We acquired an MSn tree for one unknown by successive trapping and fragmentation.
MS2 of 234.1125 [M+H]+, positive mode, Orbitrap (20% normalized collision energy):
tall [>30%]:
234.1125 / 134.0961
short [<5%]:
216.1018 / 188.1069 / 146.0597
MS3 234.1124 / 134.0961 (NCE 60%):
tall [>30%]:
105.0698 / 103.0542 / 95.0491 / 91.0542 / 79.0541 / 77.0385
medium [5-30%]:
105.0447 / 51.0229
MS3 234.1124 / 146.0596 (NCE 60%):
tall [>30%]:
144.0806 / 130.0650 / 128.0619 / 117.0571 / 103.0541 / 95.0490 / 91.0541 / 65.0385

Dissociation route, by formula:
C13H16NO3+, minus C4H4O3 gives C9H12N+
C13H16NO3+, minus C4H8O2 gives C9H8NO+
FORMULA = C13H15NO3
SMILES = Cc1cccc(N2CC(C(=O)O)CC2=O)c1C
